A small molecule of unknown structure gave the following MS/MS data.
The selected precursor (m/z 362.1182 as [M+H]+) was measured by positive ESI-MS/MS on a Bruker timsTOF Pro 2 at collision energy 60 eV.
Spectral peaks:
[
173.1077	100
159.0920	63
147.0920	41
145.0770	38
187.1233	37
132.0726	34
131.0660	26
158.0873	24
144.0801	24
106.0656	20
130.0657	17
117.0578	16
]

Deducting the [M+H]+ adduct from the precursor gives 362.1182 - 1.0073 = 361.1109 Da.
At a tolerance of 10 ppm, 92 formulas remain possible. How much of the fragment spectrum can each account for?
C18H15N7S -0.1 ppm, 94%
C12H14F3N7O3 -0.3 ppm, 92%
C14H20FN3O5S +0.4 ppm, 94%
C15H16FN7OS -3.3 ppm, 94%
C17H19N3O4S +3.6 ppm, 94%
No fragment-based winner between C17H19N3O4S and C18H15N7S; C17H19N3O4S is assigned (+3.6 ppm, RDBE 10).
Candidate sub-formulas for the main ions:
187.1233 C12H15N2+, loss of C5H5NO4S
173.1077 C11H13N2+, loss of C6H7NO4S
159.0920 C10H11N2+, loss of C7H9NO4S
147.0920 C9H11N2+, loss of C8H9NO4S
145.0770 C9H9N2+, loss of C8H11NO4S
144.0801 C10H10N+, loss of C7H10N2O4S
106.0656 C7H8N+, loss of C10H12N2O4S
Identity: 5-(4-cyclopropyl-5-methyl-1,2,3,4-tetrahydroquinoxaline-1-carbonyl)furan-2-sulfonamide, C17H19N3O4S, structure Cc1cccc2c1N(C1CC1)CCN2C(=O)c1ccc(S(N)(=O)=O)o1.
Isomers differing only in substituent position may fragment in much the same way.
